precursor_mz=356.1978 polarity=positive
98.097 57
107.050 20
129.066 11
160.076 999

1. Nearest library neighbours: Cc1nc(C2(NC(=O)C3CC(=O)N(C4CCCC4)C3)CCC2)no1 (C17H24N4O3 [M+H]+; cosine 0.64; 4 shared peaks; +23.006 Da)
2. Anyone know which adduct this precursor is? [M+H]+
3. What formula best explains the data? C20H25N3O3
4. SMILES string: Cc1cccc2oc(CCNC(=O)C3CC(=O)N(C4CCCC4)C3)nc12
5. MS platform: Bruker timsTOF Pro 2
6. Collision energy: 40 eV
7. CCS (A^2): 182.6
